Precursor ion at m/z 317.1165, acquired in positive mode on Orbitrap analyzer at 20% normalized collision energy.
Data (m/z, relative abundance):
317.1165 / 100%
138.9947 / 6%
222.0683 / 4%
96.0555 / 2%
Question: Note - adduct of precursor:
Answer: [M+H]+
Question: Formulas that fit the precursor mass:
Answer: C16H17ClN4O (+0.4 ppm), C13H26ClFOS2 (-1.7 ppm), C13H17F5O3 (-1.8 ppm), C15H21ClO5 (+4.7 ppm); 28 CHNOPSFCl formulas within 5 ppm
Question: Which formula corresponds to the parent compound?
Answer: C16H17ClN4O
Question: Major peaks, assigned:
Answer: 222.0683 C12H13ClNO+; 138.9947 C7H4ClO+
Question: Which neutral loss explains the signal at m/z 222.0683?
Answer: C4H5N3
Question: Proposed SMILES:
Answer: c1cncnc1NC1CCN(C(=O)c2ccccc2Cl)CC1
